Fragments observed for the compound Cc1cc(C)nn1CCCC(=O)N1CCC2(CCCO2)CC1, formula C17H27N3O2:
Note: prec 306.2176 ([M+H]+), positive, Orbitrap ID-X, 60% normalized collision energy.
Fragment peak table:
S (over 30%) | 210.149 [C12H20NO2+], 98.060 [C5H8NO+]
M (5 to 30%) | 69.033 [C4H5O+], 126.091 [C7H12NO+], 140.071 [C7H10NO2+], 165.102 [C9H13N2O+], 97.076 [C5H9N2+], 137.107 [C8H13N2+], 124.112 [C8H14N+], 55.054 [C4H7+]
W (up to 5%) | 42.034 [C2H4N+], 95.086 [C7H11+], 83.060 [C4H7N2+], 142.123 [C8H16NO+], 97.065 [C6H9O+], 162.035, 168.102 [C9H14NO2+], 56.049 [C3H6N+], 79.054 [C6H7+], 86.060 [C4H8NO+]
